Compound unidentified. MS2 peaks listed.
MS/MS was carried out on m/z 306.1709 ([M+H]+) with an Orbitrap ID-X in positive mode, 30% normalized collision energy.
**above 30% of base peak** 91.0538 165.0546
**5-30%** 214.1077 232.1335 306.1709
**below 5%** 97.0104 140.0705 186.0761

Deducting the [M+H]+ adduct from the precursor gives 306.1709 - 1.0073 = 305.1636 Da.
5 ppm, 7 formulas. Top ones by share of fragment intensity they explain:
C10H23N7O2S +0.8 ppm, 70%
C18H19N5 -1.4 ppm, 53%
C17H23NO4 +3.0 ppm, 99%
C15H25F2NOS +3.7 ppm, 92%
m/z 232.1335 -> C14H18NO2+ (from C17H23NO4); no match within C15H25F2NOS.
The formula C17H23NO4 best accounts for the observed fragments, at +3.0 ppm and RDBE 7.
Interpreting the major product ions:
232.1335 C14H18NO2+, loss of C3H6O2
214.1077 C10H16NO4+, loss of toluene (C7H8)
186.0761 C8H12NO4+, loss of C9H12
165.0546 C9H9O3+, loss of C8H15NO
91.0538 C7H7+, loss of C10H17NO4; benzyl/tropylium
What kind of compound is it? Organic acids and derivatives / Carboxylic acids and derivatives
The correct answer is diethyl (2R,5R)-1-benzylpyrrolidine-2,5-dicarboxylate, C17H23NO4, SMILES CCOC(=O)C1CCC(C(=O)OCC)N1Cc1ccccc1.
